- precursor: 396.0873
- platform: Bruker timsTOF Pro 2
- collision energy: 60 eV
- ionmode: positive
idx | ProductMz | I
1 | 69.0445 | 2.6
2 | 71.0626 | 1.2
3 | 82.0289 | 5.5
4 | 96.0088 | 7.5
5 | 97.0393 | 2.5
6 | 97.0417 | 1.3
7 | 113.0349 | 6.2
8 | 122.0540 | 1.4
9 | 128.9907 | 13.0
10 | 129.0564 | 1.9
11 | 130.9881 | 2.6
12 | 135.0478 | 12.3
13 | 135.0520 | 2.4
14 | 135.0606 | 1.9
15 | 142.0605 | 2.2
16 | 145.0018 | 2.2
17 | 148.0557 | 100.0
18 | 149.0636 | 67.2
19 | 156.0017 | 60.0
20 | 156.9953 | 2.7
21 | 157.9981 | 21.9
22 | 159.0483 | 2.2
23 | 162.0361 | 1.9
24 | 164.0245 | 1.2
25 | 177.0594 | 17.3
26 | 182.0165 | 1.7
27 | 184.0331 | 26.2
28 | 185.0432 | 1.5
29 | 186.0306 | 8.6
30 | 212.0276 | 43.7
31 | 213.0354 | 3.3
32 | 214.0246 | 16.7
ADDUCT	[M+H]+
FORMULA	C16H15ClFN5O4
SMILES	O=C1NC(=O)C2(CN(C(=O)NC3CC(=O)N(c4ccc(Cl)c(F)c4)C3)C2)N1
NAME	N-[1-(4-chloro-3-fluorophenyl)-5-oxopyrrolidin-3-yl]-6,8-dioxo-2,5,7-triazaspiro[3.4]octane-2-carboxamide
